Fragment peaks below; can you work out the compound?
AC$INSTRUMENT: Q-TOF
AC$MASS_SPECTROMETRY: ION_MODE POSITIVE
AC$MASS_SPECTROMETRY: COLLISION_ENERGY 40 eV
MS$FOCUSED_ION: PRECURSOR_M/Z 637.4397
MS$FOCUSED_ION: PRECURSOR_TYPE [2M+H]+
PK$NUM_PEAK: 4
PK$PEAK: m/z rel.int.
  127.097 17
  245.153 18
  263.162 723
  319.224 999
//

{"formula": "C16H26N6O", "smiles": "CCn1cnnc1CNC(=O)c1cc(C(C)C)n(C(C)(C)C)n1", "name": "1-tert-butyl-N-[(4-ethyl-4H-1,2,4-triazol-3-yl)methyl]-5-(propan-2-yl)-1H-pyrazole-3-carboxamide"}
